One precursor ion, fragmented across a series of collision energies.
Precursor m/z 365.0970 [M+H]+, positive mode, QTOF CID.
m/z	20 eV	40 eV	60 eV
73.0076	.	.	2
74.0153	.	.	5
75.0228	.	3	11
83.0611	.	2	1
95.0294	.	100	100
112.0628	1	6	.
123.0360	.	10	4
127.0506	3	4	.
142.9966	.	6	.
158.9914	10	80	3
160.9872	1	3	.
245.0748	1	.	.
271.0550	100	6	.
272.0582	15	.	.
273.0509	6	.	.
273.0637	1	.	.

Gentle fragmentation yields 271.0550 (C11H12FN2O3S+) as the main ion, while stronger fragmentation makes 95.0294 (C6H4F+) the main ion.
fragments	271.0550 C11H12FN2O3S+, 158.9914 C6H4FO2S+, 95.0294 C6H4F+, 75.0228 C6H3+
formula	C17H17FN2O4S
smiles	O=C(Oc1ccccc1)N1CCN(S(=O)(=O)c2ccc(F)cc2)CC1
